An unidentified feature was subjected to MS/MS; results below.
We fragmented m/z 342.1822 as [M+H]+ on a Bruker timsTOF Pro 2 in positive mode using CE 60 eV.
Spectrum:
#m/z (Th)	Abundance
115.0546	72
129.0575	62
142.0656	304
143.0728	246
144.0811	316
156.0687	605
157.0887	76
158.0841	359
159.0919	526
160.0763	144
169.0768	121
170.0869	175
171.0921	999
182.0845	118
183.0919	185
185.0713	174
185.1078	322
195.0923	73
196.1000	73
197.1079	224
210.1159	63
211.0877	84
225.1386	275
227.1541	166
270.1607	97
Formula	C19H23N3O3
Smiles	CCOC(=O)c1cnc2ccc(C)cc2c1N1CCCC(C(N)=O)C1
